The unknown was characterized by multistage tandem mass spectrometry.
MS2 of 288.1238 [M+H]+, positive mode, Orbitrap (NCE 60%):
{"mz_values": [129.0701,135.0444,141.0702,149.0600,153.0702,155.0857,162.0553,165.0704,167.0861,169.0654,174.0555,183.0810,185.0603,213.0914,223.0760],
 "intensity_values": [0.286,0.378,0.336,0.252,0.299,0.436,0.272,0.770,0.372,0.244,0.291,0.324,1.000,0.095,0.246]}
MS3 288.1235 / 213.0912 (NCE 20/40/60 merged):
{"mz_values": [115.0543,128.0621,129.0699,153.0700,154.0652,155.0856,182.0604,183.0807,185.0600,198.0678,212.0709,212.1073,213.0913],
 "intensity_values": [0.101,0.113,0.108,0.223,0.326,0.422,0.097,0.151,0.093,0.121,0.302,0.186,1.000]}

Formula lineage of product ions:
C16H18NO4+, minus C2H5NO2 gives C14H13O2+
Deduce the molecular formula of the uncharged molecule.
C16H17NO4
Annotation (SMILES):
OC1C=C2C3CN(Cc4cc5c(cc43)OCO5)C2CC1O
Name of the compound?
Hippagine
